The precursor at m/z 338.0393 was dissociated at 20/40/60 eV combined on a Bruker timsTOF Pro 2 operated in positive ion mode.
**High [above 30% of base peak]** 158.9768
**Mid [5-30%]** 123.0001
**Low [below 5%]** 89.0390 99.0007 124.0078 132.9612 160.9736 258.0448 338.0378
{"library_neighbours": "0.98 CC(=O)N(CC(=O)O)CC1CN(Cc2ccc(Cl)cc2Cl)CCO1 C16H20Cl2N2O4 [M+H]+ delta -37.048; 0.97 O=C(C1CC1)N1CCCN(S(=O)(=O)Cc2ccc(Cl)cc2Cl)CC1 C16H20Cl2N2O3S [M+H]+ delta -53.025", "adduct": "[M+H]+", "candidate_formulas": "C13H17Cl2NO3S (+4.2 ppm), C19H9ClFNO2 (+4.3 ppm), C17H11N3OS2 (-6.9 ppm), C10H8F4N5O2P (-9.3 ppm); 105 CHNOPSFCl formulas within 10 ppm", "formula": "C13H17Cl2NO3S", "precursor_ion": "C13H18Cl2NO3S+", "fragments": "158.9768 C7H5Cl2+; 123.0001 C7H4Cl+", "rdbe": "5", "name": "N-[(3,4-dichlorophenyl)methyl]-N-ethyl-3-methanesulfonylpropanamide", "smiles": "CCN(Cc1ccc(Cl)c(Cl)c1)C(=O)CCS(C)(=O)=O"}
